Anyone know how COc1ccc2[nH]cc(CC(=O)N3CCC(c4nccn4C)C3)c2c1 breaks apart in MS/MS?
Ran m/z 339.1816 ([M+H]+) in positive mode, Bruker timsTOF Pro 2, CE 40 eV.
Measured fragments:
# m/z	RA	Ion
83.0611	6	C4H7N2+
95.0609	6	C5H7N2+
109.0767	4	C6H9N2+
117.0583	3	C8H7N+
121.0768	2	C7H9N2+
123.0925	31	C7H11N2+
145.0527	11
152.1185	78	C8H14N3+
160.0763	100	C10H10NO+
173.0474	3
188.0713	46	C11H10NO2+
239.1173	5	C15H15N2O+
Collision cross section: 251.2
